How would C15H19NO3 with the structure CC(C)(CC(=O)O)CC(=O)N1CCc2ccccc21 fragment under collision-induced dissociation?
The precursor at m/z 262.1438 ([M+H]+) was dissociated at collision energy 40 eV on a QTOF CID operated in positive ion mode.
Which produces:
abundant (>30%): 128.0500	146.0605	216.1387 | less abundant (5-30%): 83.0499	118.0657	120.0813 | low abundance (<5%): 91.0549
